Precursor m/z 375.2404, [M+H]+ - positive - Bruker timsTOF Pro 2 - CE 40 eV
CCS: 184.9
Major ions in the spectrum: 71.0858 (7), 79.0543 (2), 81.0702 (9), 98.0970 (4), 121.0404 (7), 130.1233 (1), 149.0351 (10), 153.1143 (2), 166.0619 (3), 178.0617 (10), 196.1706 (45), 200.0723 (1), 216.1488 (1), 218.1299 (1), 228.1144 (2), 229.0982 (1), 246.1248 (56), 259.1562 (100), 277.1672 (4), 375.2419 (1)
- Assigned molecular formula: C20H30N4O3
- Anyone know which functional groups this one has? amide; pyridine; piperidine
- Propose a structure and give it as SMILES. CC(C)C(C)C(=O)N1CCCCC1CN(C)C(=O)c1cccc(C(N)=O)n1
